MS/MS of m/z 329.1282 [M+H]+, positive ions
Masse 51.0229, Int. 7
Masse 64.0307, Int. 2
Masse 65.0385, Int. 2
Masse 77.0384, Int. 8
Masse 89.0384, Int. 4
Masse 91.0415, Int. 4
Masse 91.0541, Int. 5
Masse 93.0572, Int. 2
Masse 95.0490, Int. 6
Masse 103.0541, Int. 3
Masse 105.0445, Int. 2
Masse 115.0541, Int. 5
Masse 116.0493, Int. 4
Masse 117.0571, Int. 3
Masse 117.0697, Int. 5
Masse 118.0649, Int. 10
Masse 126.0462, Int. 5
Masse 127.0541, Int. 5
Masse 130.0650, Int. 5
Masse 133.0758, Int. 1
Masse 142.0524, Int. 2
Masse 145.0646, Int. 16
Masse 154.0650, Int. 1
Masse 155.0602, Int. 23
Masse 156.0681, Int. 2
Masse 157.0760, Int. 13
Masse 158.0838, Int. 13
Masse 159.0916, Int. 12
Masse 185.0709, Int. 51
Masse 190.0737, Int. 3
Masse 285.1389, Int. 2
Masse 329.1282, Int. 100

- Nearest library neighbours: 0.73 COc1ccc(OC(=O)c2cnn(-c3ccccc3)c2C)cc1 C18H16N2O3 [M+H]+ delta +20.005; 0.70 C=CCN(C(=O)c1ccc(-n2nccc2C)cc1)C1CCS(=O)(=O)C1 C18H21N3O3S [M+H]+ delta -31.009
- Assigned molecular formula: C21H16N2O2
- Fragmentation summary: 185.0709 C11H9N2O+, 159.0916 C10H11N2+, 158.0838 C10H10N2+, 157.0760 C10H9N2+, 155.0602 C10H7N2+, 145.0646 C10H9O+, 126.0462 C10H6+, 77.0384 C6H5+
- Proposed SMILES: Cc1c(C(=O)Oc2cccc3ccccc23)cnn1-c1ccccc1
- Instrument: Orbitrap ID-X, MSn scans merged into one pseudo-MS2
- Energy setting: stepped or merged NCE 20/40/45/60
